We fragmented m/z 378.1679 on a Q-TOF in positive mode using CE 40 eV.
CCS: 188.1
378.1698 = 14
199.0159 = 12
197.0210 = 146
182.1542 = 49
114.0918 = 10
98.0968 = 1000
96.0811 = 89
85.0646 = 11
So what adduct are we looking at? [M+H]+
What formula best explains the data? C19H27N3OS2
Precursor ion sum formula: C19H28N3OS2+
Key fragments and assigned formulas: 197.0210 C8H9N2S2+; 98.0968 C6H12N+; 96.0811 C6H10N+
Enter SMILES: Cc1sc2ncnc(SCC3CCN(C(=O)C(C)(C)C)CC3)c2c1C
